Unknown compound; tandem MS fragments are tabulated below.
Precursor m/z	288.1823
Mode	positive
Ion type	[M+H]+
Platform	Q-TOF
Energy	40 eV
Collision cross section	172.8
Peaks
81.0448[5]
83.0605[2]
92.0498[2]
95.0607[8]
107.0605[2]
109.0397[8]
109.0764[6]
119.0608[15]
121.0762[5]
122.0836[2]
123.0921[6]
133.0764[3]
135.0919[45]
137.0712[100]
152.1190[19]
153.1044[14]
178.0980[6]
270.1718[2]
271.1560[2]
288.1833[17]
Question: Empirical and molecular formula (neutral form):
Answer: C15H21N5O
Question: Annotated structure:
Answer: CCCc1[nH]ncc1C(=O)NCC1CCc2nccn2C1
